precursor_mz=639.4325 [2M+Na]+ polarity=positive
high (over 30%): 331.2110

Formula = C16H28N4O2
Precursor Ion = C32H56N8NaO4+
Rdbe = 5
Instrument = Bruker timsTOF Pro 2
Collision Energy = 20 eV
Ccs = 237.4
